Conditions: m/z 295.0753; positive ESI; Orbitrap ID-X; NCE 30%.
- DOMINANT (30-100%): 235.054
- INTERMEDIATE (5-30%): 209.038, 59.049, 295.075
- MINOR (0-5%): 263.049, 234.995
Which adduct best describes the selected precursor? [M+H]+. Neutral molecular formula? C13H14N2O4S. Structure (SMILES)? C1COc2cc3sc(NC(=O)C(C)OC)nc3cc2O1.
